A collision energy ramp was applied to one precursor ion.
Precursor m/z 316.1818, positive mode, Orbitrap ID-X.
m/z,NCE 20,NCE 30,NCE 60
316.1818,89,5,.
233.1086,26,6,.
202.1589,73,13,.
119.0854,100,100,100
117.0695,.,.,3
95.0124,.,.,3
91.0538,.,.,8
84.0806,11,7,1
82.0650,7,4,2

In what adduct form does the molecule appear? [M+H]+. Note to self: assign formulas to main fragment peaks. 202.1589 C14H20N+, 119.0854 C9H11+, 84.0806 C5H10N+. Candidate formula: C18H22FN3O. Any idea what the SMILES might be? Cc1ccc(C)c(CN2CCC(Oc3ncc(F)cn3)CC2)c1.
